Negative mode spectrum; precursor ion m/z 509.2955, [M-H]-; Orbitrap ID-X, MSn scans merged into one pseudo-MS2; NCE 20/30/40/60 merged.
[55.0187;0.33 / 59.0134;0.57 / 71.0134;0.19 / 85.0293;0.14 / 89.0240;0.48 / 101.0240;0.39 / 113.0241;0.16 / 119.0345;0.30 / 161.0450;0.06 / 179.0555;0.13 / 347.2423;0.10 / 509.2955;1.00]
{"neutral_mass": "510.3040", "formula": "C24H46O11", "rdbe": "2", "smiles": "C(O)C1OC(OCCCCCCCCCCCC)C(O)C(O)C1OC1OC(CO)C(O)C(O)C1O"}
